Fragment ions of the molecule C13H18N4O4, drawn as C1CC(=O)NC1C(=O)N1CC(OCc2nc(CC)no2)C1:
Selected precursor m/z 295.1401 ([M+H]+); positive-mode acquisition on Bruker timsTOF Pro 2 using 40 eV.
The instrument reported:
peak_list <- data.frame(masses = c(84.046, 81.046, 109.077, 111.056, 83.062, 113.071, 96.045, 97.077, 167.083, 139.088, 156.115, 111.092, 94.067, 98.061, 184.109, 86.061),
  heights = c(100, 54, 28, 20, 9, 8, 7, 7, 4, 4, 4, 3, 3, 3, 3, 3))
CCS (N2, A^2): 161.2
